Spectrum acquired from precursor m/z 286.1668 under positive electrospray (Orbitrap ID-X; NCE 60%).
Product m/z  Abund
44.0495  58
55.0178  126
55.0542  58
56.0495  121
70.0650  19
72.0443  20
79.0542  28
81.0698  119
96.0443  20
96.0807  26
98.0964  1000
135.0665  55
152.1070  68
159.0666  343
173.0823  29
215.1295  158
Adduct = [M+H]+
Candidate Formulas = C7H21ClFN9 (+1.0 ppm), C15H19N5O (+2.0 ppm), C12H20FN5O2 (-2.0 ppm); 7 CHNOPSFCl formulas within 5 ppm
Formula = C15H19N5O
Precursor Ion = C15H20N5O+
Smiles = C=CC(=O)N1CC(Nc2ncnc3[nH]ccc23)CCC1C
